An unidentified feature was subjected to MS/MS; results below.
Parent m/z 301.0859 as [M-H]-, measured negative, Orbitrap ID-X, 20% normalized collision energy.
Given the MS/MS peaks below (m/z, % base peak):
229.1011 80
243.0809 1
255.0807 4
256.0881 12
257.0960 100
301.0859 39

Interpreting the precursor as [M-H]- gives M = 301.0859 + 1.0073, i.e. 302.0932 Da.
Exam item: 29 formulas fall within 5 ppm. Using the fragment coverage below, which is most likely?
C12H18N2O5S -1.5 ppm, 97%
C10H12F2N6O3 -2.4 ppm, 98%
C12H15F5O3 -3.2 ppm, 100%
C20H14O3 -3.7 ppm, 100%
C11H16FN4O3P -4.1 ppm, 100%
Equal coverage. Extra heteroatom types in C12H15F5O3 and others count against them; C20H14O3 stands (-3.7 ppm, RDBE 14).
Breaking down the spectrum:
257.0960 C19H13O-, loss of carbon dioxide (CO2)
256.0881 C19H12O-, loss of CHO2
255.0807 C19H11O-, loss of formic acid (or H2O + CO) (CH2O2)
229.1011 C18H13-, loss of C2O3
Fragment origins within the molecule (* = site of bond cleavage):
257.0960 *c1ccccc1C(=O)c1ccc2c3c(cccc13)CC2
256.0881 *c1ccccc1C(=O)c1ccc2c3c(cccc13)CC2
255.0807 *c1ccccc1C(=O)c1ccc2c3c(cccc13)CC2
Everything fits O=C(c1ccccc1C(=O)O)c1ccc2c3c(cccc13)CC2, a C20H14O3 molecule.
